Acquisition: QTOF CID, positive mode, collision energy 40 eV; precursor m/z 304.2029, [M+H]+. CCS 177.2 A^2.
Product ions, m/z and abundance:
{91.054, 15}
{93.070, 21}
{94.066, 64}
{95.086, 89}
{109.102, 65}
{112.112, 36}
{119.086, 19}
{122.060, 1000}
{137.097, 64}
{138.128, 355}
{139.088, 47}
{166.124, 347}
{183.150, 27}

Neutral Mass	303.1947
Precursor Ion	C17H26N3O2+
Fragments	166.124 C10H16NO+, 139.088 C7H11N2O+, 138.128 C9H16N+, 137.097 C9H13O+, 122.060 C7H8NO+, 109.102 C8H13+, 95.086 C7H11+, 94.066 C6H8N+
Formula	C17H25N3O2
Rdbe	7
Groups	amide; secondary amine; pyridine; pyrrolidine
Smiles	Cc1c[nH]c(=O)c(CNC(=O)C2CNCC23CCCCC3)c1
Name	N-[(5-methyl-2-oxo-1,2-dihydropyridin-3-yl)methyl]-2-azaspiro[4.5]decane-4-carboxamide
